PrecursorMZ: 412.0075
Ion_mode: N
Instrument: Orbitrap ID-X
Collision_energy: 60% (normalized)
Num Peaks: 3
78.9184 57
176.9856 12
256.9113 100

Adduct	[M-H]-
Formula	C16H17BrClN3O3
Fragments	256.9113 C8H3BrClN2O-, 176.9856 C8H2ClN2O-, 78.9184 Br-
Np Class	Alkaloids; Anthranilic acid alkaloids; Quinazoline alkaloids
Groups	ketone, alcohol, secondary amine, benzene ring, piperidine, pyrimidine, aryl chloride
Smiles	C1CCC(O)C(CC(=O)Cn2cnc3cc(Br)c(Cl)cc3c2=O)N1
Name	Halofuginone
